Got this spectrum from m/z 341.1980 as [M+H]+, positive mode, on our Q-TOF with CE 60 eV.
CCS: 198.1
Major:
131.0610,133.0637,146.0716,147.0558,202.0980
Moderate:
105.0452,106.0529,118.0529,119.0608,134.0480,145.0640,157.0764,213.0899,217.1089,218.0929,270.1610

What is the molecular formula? C19H24N4O2
SMILES: CC(C)CC1CC1c1nc(-c2ccc(N3CCCNC3=O)cc2)no1
